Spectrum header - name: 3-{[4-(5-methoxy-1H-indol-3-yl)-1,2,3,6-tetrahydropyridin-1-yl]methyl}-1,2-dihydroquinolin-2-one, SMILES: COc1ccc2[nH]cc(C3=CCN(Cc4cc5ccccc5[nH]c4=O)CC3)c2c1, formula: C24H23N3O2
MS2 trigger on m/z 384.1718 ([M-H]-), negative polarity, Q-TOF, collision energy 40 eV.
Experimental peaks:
183.0709 = 100
173.0715 = 87
157.0528 = 57
210.0801 = 41
198.0930 = 30
185.0710 = 24
211.0889 = 15
144.0484 = 9
182.0604 = 7
225.1062 = 7
131.0371 = 7
CCS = 195.7
